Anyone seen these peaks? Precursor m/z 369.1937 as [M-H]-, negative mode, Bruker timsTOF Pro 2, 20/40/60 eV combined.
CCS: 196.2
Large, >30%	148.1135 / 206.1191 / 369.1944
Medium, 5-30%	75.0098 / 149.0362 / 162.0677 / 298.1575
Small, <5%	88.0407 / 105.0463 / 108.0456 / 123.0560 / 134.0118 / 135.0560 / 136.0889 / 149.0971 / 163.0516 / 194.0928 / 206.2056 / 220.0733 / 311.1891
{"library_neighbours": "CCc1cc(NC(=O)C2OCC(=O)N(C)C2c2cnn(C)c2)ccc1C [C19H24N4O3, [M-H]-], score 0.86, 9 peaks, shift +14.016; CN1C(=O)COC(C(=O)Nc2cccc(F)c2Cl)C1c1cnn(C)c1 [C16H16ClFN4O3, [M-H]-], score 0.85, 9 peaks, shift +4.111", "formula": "C20H26N4O3", "smiles": "n1cc(C2C(C(=O)Nc3cc(CC)ccc3CC)OCC(=O)N2C)cn1C"}
